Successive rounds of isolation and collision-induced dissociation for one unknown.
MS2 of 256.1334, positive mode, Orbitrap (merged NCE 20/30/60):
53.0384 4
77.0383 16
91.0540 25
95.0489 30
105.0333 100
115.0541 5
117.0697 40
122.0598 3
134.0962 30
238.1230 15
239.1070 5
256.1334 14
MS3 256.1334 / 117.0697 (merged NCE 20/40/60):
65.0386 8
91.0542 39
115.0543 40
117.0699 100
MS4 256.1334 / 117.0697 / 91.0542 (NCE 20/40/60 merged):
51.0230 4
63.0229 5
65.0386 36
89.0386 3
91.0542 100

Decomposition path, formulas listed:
C16H18NO2+, minus C7H9NO2 gives C9H9+, minus C2H2 gives C7H7+
Question: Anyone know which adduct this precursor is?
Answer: [M+H]+
Question: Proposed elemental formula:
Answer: C16H17NO2
Question: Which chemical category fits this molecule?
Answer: Benzenoids > Benzene and substituted derivatives > Phenethylamines
Question: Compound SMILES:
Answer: c1(C(=O)NC(CO)Cc2ccccc2)ccccc1
Question: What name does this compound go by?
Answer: N-benzoylphenylalaninol
